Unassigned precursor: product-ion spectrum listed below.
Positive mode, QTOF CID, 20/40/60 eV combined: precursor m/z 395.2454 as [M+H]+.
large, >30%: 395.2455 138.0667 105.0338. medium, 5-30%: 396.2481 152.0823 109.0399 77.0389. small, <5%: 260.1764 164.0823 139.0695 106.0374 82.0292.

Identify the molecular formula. C23H30N4O2. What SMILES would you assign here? C1CC(C2CCCCCN2C(=O)c2ccccc2)CCN1c1nccc(OC)n1.
